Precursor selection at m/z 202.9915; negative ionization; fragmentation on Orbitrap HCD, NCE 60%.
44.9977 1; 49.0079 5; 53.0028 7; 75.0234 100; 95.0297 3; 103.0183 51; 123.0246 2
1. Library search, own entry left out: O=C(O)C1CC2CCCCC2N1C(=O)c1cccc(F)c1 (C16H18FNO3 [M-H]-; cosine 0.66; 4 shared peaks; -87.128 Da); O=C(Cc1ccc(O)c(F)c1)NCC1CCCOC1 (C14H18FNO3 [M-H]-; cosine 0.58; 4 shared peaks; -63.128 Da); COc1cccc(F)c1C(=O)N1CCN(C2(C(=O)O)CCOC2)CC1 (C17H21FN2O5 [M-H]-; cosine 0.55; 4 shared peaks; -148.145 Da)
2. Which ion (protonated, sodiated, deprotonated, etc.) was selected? [M-H]-
3. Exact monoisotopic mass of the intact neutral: 203.9989
4. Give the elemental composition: C8H6ClFO3
5. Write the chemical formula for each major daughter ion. 103.0183 C7H3O-, 75.0234 C6H3-
6. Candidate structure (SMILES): O=C(O)C(O)c1ccc(Cl)cc1F
